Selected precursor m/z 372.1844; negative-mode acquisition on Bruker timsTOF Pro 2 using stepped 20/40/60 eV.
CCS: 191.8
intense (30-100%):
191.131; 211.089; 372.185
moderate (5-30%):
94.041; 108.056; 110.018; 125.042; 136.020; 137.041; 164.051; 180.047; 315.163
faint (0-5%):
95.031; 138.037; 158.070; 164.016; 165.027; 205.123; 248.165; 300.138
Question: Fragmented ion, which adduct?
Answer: [M-H]-
Question: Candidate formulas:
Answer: C19H24FN5O2 (+0.7 ppm), C15H29F2NO7 (+1.3 ppm), C18H31NO5S (-1.7 ppm), C18H28FNO6 (+4.3 ppm), C16H30F3NO3S (+4.9 ppm); 53 CHNOPSFCl formulas within 10 ppm
Question: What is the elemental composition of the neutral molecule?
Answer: C19H24FN5O2
Question: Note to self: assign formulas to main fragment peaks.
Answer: 211.089 C10H12FN2O2-, 191.131 C10H15N4-, 180.047 C9H7FNO2-, 125.042 C7H6FO-, 94.041 C4H4N3-
Question: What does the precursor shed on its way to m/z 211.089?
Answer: C9H11N3
Question: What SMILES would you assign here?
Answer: c1cc(OC)c(F)cc1CNC(=O)N(C)C1CCCN(c2cccnn2)C1
